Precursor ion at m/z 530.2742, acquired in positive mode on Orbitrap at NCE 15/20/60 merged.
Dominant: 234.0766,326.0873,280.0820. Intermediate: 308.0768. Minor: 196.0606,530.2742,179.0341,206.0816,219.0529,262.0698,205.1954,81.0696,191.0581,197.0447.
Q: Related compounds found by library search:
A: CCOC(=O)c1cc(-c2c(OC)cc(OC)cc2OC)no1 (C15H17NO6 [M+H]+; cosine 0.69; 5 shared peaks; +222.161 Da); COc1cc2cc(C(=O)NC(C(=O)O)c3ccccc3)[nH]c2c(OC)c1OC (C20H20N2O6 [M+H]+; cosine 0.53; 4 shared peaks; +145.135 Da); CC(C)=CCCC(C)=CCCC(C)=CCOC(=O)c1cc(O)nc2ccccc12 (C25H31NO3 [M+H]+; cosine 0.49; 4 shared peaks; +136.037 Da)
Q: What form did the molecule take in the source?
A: [M+H]+
Q: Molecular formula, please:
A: C29H39NO8
Q: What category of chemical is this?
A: Carboxylic acids and derivatives / Amino acids, peptides, and analogues
Q: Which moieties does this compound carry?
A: carboxylic acid; lactam; phenol; methoxy; benzene ring; prenyl
Q: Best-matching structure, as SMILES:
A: COc1cc2c(c(O)c1OCC=C(C)CCC=C(C)CCC=C(C)C)CN(C(CCC(=O)O)C(=O)O)C2=O
